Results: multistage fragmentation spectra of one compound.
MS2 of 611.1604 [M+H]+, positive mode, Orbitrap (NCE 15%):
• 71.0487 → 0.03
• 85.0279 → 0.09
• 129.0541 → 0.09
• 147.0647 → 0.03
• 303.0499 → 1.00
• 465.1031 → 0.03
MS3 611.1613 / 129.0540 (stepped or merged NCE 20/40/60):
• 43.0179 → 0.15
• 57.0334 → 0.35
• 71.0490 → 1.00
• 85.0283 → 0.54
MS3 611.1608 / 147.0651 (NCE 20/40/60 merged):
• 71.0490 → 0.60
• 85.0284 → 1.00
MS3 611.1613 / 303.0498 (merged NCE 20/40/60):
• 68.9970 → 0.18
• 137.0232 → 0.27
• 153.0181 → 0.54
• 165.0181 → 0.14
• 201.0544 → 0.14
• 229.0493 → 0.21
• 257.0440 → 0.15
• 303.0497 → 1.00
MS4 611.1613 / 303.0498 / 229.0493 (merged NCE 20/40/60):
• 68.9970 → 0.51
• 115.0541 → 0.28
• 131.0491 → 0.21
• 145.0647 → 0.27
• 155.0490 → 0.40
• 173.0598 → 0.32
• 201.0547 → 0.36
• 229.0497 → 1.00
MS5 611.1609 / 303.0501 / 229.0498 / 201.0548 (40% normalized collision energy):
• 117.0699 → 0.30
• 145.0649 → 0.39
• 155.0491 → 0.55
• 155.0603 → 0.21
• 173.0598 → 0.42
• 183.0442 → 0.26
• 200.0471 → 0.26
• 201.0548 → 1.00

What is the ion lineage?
C27H31O16+, minus C21H22O13 gives C6H9O3+
C27H31O16+, minus C21H20O12 gives C6H11O4+
C27H31O16+, minus C12H20O9 gives C15H11O7+
{"formula": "C27H30O16", "class": "Flavonoid glycosides", "name": "RUTIN", "smiles": "CC1OC(OCC2OC(Oc3c(-c4ccc(O)c(O)c4)oc4cc(O)cc(O)c4c3=O)C(O)C(O)C2O)C(O)C(O)C1O", "reported_from": "Hypericum perforatum, Styphnolobium japonicum, Vitis vinifera and 667 more"}
